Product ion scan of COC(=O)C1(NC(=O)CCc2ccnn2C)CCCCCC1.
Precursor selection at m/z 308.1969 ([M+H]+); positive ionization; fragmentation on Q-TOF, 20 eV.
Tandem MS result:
112.113 / 29 [C7H14N+]
137.072 / 7 [C7H9N2O+]
154.098 / 6 [C7H12N3O+]
172.134 / 18 [C9H18NO2+]
248.176 / 100 [C14H22N3O+]
308.197 / 95 [C16H26N3O3+]
